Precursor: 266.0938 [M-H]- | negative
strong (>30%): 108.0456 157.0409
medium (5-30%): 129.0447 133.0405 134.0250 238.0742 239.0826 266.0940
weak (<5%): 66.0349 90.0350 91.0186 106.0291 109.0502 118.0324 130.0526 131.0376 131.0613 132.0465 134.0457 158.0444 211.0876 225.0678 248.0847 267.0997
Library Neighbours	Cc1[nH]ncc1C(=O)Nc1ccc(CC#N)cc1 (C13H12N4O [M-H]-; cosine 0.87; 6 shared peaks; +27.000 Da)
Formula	C15H13N3O2
Fragments	239.0826 C14H11N2O2-; 157.0409 C9H5N2O-; 108.0456 C6H6NO-
Name	N-[4-(cyanomethyl)phenyl]-6-methyl-2-oxo-1,2-dihydropyridine-3-carboxamide
Smiles	C(C#N)c1ccc(NC(=O)c2ccc(C)[nH]c2=O)cc1
Instrument	Bruker timsTOF Pro 2
Collision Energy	40 eV
Ccs	164.3
